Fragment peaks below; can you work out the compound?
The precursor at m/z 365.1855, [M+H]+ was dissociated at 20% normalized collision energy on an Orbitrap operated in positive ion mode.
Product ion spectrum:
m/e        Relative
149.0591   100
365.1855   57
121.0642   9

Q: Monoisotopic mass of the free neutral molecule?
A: 364.1787
Q: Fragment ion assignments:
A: 149.0591 C9H9O2+, 121.0642 C8H9O+
Q: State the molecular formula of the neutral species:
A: C22H24N2O3
Q: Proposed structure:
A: CCOc1ccccc1C(=O)Nc1ccc2c(c1)CCCN2C(=O)C1CC1
